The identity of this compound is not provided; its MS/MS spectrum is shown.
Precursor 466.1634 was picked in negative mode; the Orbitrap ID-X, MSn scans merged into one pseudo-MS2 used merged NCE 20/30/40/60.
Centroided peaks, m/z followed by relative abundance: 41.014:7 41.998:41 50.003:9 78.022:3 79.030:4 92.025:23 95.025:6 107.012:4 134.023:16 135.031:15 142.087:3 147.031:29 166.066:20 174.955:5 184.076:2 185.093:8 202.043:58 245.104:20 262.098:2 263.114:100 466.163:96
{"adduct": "[M-H]-", "formula": "C24H26ClN5O3", "smiles": "O=C(CCCCCCNC(=O)c1cnc(N(c2ccccc2)c2ccccc2Cl)nc1)NO", "name": "Citarinostat"}
